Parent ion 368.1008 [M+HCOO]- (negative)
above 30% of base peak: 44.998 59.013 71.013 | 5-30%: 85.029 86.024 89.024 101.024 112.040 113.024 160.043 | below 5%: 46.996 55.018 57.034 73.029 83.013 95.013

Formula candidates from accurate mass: C11H16F3N5OS (-0.5 ppm), C10H18ClF4N3O2 (+0.7 ppm), C8H14F5N5O3 (+2.8 ppm), C12H18FNO8 (+2.9 ppm), C12H21NO7S (-3.9 ppm); 28 CHNOPSFCl formulas within 5 ppm. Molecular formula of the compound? C12H21NO7S. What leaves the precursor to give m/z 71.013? C10H19NO7S. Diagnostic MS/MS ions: 113.024 = hexuronic-acid or hexose ring fragment; 59.013 = acetate or sugar cross-ring ion. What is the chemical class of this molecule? Lipids and lipid-like molecules > Fatty Acyls. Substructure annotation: amide, alcohol, thioether, glycoside. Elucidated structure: CSC=CC(=O)NCCOC1OC(CO)C(O)C(O)C1O. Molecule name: Entadamide-a-beta-d-glucopyranoside. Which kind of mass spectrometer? Orbitrap ID-X. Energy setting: NCE 60%.
